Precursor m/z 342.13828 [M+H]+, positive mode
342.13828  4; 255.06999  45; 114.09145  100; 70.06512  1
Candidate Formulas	C17H19N5OS (-0.1 ppm), C11H18F3N5O4 (-0.2 ppm), C17H25ClNO2P (-0.4 ppm), C12H23NO10 (-3.5 ppm), C11H21ClF5N3O (+4.9 ppm); 28 CHNOPSFCl formulas within 5 ppm
Formula	C17H19N5OS
Smiles	c1ccc(-c2cc(SCCN3CCOCC3)n3ncnc3n2)cc1
Instrument	Orbitrap ID-X
Collision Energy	NCE 30%
